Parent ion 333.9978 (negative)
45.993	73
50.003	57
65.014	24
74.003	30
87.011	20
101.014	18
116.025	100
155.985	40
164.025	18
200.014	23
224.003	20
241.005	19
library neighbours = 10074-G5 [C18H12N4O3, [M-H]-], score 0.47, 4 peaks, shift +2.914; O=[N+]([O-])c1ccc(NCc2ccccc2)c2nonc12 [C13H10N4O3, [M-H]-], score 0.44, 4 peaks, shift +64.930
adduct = [M-H]-
formula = C12H6ClN5O5
smiles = O=[N+]([O-])c1cc(Nc2ccc3nonc3c2[N+](=O)[O-])ccc1Cl
name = HIF-2alpha-IN-3
instrument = Orbitrap ID-X
collision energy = NCE 60
